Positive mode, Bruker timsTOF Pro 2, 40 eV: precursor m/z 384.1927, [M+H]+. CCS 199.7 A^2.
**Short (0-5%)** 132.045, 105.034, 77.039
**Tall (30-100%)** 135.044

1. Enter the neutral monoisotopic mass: 383.1845
2. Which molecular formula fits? C21H25N3O4
3. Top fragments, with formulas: 135.044 C8H7O2+
4. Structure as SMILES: CC(C)(C)NC(=O)c1ccccc1NCC(=O)NCc1ccc2c(c1)OCO2
